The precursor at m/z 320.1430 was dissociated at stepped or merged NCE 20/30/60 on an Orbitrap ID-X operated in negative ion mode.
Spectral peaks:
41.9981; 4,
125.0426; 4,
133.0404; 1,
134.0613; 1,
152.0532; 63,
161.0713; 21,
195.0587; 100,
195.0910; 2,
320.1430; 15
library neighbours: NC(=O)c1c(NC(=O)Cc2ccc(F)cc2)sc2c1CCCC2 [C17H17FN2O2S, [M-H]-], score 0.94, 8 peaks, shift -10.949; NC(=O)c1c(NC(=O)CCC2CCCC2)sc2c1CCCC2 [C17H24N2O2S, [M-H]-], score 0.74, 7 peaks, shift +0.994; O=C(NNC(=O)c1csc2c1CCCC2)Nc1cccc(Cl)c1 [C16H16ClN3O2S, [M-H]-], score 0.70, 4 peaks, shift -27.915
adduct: [M-H]-
neutral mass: 321.1511
formula: C16H23N3O2S
diagnostic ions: 41.9981 = cyanate
groups: amide; urea; thiophene
smiles: NC(=O)c1c(NC(=O)NC2CCCCC2)sc2c1CCCC2
